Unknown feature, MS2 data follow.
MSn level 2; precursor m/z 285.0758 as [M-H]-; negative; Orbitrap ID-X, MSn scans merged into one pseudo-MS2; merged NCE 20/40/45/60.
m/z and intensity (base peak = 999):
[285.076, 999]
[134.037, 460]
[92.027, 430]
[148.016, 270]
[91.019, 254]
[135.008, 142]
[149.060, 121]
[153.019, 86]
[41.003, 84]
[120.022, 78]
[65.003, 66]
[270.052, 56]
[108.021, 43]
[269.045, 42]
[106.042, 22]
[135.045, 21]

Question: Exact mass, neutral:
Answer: 286.0841
Question: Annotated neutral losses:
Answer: CH3 (a methyl radical) to 270.052
Question: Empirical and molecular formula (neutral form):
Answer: C16H14O5
Question: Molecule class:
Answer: Phenylpropanoids and polyketides / Linear 1,3-diarylpropanoids
Question: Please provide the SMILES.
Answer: COc1cc(C=CC(=O)c2ccc(O)cc2O)ccc1O
Question: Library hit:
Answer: Homobutein
